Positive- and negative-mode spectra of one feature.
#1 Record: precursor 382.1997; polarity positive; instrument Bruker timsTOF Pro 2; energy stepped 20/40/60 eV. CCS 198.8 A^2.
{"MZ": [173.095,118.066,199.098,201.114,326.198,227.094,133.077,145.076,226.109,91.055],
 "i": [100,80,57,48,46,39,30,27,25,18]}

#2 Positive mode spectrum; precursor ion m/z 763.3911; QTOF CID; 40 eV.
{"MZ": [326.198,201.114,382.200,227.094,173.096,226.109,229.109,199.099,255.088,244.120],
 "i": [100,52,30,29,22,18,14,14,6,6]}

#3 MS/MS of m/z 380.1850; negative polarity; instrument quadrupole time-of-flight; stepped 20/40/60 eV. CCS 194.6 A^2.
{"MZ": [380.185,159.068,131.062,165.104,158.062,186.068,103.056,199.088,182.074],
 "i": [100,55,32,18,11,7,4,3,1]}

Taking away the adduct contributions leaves 381.1924 from 382.1997 as [M+H]+; 381.1919 from 763.3911 as [2M+H]+; 381.1923 from 380.1850 as [M-H]-.
Q: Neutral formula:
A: C19H23N7O2
Q: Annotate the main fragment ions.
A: from the [M+H]+ precursor, 91.055 C7H7+
Q: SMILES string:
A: Cc1ccc(-c2nnn(Cc3nc(CC(=O)NC4CCCCC4)no3)n2)cc1
Q: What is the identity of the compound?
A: N-cyclohexyl-2-(5-{[5-(4-methylphenyl)-2H-1,2,3,4-tetrazol-2-yl]methyl}-1,2,4-oxadiazol-3-yl)acetamide
